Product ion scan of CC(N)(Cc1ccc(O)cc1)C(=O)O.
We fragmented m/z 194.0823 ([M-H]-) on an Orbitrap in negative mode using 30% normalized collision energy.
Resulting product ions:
large, > 30 % | 194.082; 86.024
medium, 5–30 % | 177.055; 133.065; 106.042; 93.034
